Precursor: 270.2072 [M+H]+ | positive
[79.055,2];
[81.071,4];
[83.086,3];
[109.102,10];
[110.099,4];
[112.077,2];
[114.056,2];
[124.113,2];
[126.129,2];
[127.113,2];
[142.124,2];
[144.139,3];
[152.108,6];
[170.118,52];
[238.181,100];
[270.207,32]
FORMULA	C15H27NO3
FRAGMENTS	238.181 C14H24NO2+; 170.118 C9H16NO2+; 109.102 C8H13+
SMILES	N1(C(=O)CC2(OC)CCC2)CCC(CO)(C(C)C)C1
INSTRUMENT	Bruker timsTOF Pro 2
COLLISION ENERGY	20/40/60 eV combined
CCS	164.0
